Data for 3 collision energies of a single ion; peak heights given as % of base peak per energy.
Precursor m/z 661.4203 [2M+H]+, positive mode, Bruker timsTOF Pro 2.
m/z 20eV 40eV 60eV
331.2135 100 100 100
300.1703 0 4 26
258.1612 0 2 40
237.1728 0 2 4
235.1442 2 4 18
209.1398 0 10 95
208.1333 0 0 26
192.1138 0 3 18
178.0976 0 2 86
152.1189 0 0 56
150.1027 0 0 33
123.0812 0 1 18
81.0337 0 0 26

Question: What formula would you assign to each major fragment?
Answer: 331.2135 C18H27N4O2+, 258.1612 C15H20N3O+, 152.1189 C8H14N3+, 150.1027 C8H12N3+, 123.0812 C8H11O+, 81.0337 C5H5O+
Question: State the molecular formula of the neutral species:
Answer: C18H26N4O2
Question: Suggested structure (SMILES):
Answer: N1(C)C(=O)CC(NC(C)CCc2ccco2)C1c1cnn(C)c1C
Question: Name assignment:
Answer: (4R,5S)-5-(1,5-dimethyl-1H-pyrazol-4-yl)-4-{[4-(furan-2-yl)butan-2-yl]amino}-1-methylpyrrolidin-2-one
